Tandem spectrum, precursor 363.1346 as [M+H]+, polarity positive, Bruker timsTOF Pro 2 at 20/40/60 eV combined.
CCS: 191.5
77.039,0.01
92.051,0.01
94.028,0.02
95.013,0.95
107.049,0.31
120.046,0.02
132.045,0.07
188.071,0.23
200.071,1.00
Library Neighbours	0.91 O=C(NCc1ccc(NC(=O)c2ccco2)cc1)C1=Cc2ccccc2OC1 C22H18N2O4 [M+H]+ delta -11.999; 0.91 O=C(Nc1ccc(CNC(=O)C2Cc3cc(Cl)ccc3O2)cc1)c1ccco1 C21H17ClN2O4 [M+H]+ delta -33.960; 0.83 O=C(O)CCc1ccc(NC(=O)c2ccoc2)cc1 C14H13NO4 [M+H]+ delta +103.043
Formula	C21H18N2O4
Smiles	C(NC(=O)C1Cc2ccccc2O1)c1ccc(NC(=O)c2ccco2)cc1
